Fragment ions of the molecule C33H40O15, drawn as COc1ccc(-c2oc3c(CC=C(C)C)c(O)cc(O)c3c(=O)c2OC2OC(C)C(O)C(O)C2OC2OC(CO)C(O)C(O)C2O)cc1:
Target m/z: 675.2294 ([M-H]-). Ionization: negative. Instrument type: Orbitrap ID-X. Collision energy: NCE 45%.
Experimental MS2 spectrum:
295.060;100 311.055;156 323.054;168 323.092;480 351.086;1000 352.094;452 366.110;709 367.117;378
